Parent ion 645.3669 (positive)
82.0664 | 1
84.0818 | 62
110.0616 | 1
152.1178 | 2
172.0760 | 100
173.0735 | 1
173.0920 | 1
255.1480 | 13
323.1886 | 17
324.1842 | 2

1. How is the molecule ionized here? [2M+H]+
2. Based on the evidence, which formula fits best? C19H22N4O
3. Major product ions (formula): 323.1886 C19H23N4O+; 172.0760 C11H10NO+; 84.0818 C5H10N+
4. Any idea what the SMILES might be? CCc1cccc2c(C(=O)N3CCCC(n4ccnc4)C3)c[nH]c12
5. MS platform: Bruker timsTOF Pro 2
6. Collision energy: 60 eV
7. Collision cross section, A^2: 244.4
